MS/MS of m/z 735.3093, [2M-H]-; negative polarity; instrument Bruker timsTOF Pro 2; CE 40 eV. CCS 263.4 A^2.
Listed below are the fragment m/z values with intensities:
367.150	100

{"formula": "C16H19F3N6O"}
